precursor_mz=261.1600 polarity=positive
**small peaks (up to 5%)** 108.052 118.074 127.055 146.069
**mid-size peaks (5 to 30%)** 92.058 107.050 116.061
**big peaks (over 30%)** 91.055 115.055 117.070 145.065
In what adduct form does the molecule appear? [M+H]+
Formula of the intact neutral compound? C15H20N2O2
Ion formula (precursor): C15H21N2O2+
Output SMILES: C#CCOc1ccc(CNC(C)CC(=O)NC)cc1
Which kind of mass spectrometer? Bruker timsTOF Pro 2
Energy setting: 40 eV
CCS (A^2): 166.9
